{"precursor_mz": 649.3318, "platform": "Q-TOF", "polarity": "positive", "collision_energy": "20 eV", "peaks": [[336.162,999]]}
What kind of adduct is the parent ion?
[2M+Na]+
Neutral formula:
C16H27NO3S
Ring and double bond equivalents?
4
